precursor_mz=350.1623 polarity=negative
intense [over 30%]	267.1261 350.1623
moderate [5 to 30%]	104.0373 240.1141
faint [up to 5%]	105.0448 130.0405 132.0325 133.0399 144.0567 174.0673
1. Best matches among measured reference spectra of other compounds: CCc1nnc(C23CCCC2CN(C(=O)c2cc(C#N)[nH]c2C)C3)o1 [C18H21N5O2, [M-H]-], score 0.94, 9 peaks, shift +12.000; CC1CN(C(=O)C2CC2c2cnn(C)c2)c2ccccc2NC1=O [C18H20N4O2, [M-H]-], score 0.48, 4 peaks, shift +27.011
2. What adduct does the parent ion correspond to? [M-H]-
3. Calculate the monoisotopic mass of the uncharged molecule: 351.1695
4. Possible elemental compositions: C19H21N5O2 (+0.1 ppm), C14H22ClN9 (+2.6 ppm), C11H26ClN9S (-7.0 ppm), C19H26FNO2S (+7.8 ppm), C9H24F3N7O2S (+9.0 ppm); 38 CHNOPSFCl formulas within 10 ppm
5. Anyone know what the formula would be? C19H21N5O2
6. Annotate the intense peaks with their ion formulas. 267.1261 C15H15N4O-, 240.1141 C14H14N3O-, 104.0373 C6H4N2-
7. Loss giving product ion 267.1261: C4H5NO
8. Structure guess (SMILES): Cc1[nH]c(C#N)cc1C(=O)N1CC2CCCC2(c2nnc(C3CC3)o2)C1
9. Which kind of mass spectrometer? Bruker timsTOF Pro 2
10. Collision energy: 20/40/60 eV combined
11. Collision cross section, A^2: 187.9
